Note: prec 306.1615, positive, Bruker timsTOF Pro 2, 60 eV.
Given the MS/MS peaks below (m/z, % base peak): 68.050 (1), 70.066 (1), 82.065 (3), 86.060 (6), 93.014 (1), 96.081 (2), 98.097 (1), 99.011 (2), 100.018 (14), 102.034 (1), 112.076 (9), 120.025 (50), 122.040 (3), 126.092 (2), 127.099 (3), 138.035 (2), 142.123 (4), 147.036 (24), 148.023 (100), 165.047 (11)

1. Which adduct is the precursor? [M+H]+
2. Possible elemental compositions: C8H22ClF2N7O (-0.1 ppm), C16H20FN3O2 (+0.9 ppm), C16H23N3OS (-6.4 ppm), C12H16FN9 (+9.7 ppm); 20 CHNOPSFCl formulas within 10 ppm
3. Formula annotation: C16H20FN3O2
4. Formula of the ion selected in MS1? C16H21FN3O2+
5. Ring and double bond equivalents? 8
6. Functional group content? amide, tertiary amine, nitrile, benzene ring, morpholine, aryl fluoride
7. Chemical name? 3-cyano-4-fluoro-N-[2-methyl-1-(morpholin-4-yl)propan-2-yl]benzamide
8. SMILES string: CC(C)(CN1CCOCC1)NC(=O)c1ccc(F)c(C#N)c1
